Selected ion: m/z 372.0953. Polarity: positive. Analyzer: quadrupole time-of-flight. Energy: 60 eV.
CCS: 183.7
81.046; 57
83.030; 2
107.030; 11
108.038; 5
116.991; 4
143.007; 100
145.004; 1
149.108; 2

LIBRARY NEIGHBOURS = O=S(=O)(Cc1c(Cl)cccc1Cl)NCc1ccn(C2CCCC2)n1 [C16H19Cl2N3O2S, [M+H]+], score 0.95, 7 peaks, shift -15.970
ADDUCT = [M+H]+
CANDIDATE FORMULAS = C12H22Cl2F3NO4 (+0.6 ppm), C10H19Cl2N7O4 (+1.3 ppm), C16H19ClFN3O2S (+2.6 ppm), C14H15F2N5O3S (+4.5 ppm), C13H14F5N3O4 (-6.5 ppm); 126 CHNOPSFCl formulas within 10 ppm
FORMULA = C16H19ClFN3O2S
FRAGMENTS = 108.038 C7H5F+; 107.030 C7H4F+
GROUPS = sulfonamide; benzene ring; pyrazole; aryl fluoride; aryl chloride
SMILES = O=S(=O)(Cc1ccc(Cl)c(F)c1)NCc1ccn(C2CCCC2)n1
